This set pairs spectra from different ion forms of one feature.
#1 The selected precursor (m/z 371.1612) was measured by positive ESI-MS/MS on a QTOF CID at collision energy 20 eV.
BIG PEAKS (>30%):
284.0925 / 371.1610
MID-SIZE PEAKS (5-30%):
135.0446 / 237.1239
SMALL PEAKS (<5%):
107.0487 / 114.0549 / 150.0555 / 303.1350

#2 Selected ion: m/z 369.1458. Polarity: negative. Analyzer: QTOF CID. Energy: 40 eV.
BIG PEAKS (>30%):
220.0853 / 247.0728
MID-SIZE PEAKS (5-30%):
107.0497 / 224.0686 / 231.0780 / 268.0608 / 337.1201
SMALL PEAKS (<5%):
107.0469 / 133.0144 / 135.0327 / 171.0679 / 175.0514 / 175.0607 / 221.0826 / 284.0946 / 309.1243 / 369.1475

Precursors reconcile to 370.1539 from 371.1612 as [M+H]+; 370.1531 from 369.1458 as [M-H]-.
Based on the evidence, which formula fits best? C20H22N2O5
Label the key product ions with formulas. from the [M+H]+ precursor, 284.0925 C16H14NO4+; 237.1239 C12H17N2O3+; 150.0555 C8H8NO2+; 135.0446 C8H7O2+
Annotation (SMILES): COc1ccc(C(=O)N2CCOCC2)cc1NC(=O)C1CC1c1ccco1
